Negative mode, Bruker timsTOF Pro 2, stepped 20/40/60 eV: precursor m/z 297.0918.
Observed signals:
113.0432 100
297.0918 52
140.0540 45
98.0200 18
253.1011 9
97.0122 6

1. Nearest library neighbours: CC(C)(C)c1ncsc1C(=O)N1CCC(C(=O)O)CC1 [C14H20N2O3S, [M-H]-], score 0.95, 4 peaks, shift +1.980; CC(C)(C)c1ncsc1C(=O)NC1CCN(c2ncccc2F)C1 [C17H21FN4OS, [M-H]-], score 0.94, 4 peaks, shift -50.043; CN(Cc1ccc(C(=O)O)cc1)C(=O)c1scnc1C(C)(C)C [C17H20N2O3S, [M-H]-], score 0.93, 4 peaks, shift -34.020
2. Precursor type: [M-H]-
3. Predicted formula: C13H18N2O4S
4. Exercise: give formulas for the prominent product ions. 253.1011 C12H17N2O2S-, 140.0540 C7H10NS-
5. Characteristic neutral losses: CO2 (carbon dioxide) to 253.1011
6. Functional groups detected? carboxylic acid; amide; morpholine; thiazole
7. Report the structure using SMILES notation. CC(C)(C)c1ncsc1C(=O)N1CCOC(C(=O)O)C1
8. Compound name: 4-(4-tert-butyl-1,3-thiazole-5-carbonyl)morpholine-2-carboxylic acid
